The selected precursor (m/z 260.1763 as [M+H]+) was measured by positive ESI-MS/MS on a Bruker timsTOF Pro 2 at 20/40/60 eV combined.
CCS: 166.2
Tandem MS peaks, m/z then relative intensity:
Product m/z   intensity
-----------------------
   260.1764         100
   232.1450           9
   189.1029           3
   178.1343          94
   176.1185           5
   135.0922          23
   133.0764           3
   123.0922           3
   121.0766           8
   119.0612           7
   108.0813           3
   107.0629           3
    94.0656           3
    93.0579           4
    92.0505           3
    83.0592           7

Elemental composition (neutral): C15H21N3O
Present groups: amide; aniline nitrogen; pyridine; piperazine
Which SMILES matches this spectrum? C1CN(C(=O)C2CCC2)CCN1c1cnccc1C
